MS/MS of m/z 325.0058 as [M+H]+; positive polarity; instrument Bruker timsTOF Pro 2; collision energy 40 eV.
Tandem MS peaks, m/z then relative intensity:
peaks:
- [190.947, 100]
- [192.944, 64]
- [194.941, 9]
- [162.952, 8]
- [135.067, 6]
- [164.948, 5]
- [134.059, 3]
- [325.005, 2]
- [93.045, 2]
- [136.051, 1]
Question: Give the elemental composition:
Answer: C13H7Cl2FN4O
Question: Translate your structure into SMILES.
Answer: O=C(Nc1nnc2ccccn12)c1cc(F)c(Cl)cc1Cl
Question: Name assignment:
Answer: 2,4-dichloro-5-fluoro-N-{[1,2,4]triazolo[4,3-a]pyridin-3-yl}benzamide
